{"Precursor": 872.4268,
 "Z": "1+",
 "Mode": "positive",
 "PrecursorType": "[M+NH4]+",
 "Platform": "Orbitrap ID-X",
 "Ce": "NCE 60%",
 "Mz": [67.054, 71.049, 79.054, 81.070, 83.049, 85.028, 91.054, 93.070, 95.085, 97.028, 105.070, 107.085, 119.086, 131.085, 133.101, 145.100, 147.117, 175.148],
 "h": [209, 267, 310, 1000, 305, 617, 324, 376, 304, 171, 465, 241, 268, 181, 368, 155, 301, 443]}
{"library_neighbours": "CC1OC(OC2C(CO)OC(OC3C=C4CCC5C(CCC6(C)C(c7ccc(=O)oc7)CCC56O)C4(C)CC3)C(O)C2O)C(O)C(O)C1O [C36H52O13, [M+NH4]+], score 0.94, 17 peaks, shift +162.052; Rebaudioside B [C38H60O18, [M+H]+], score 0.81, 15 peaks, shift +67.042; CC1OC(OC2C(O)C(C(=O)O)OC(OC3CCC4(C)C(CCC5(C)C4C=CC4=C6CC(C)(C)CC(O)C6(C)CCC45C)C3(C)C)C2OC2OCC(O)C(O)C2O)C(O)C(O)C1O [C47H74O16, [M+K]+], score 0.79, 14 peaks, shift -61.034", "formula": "C42H62O18", "class": "Steroids and steroid derivatives / Steroid lactones", "smiles": "CC1OC(OC2C(OC3C(O)C(CO)OC(OC4C=C5CCC6C(CCC7(C)C(c8ccc(=O)oc8)CCC67O)C5(C)CC4)C3O)OC(CO)C(O)C2O)C(O)C(O)C1O"}
